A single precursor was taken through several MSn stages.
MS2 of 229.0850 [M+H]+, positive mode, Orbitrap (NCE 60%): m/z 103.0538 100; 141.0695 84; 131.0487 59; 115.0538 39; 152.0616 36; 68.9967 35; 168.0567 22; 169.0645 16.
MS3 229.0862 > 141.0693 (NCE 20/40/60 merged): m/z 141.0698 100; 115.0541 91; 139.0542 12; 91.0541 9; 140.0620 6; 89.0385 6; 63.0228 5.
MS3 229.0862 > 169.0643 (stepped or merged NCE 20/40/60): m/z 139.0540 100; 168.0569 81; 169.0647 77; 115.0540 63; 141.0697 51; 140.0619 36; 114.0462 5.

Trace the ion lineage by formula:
C14H13O3+ -(C2H4O2)-> C12H9O+
Question: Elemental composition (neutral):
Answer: C14H12O3
Question: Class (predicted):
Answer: Phenylpropanoids and polyketides > Kavalactones
Question: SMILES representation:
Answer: COc1cc(C=Cc2ccccc2)oc(=O)c1
Question: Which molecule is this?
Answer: Desmethoxyyangonin
Question: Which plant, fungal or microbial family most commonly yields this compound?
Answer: Piperaceae
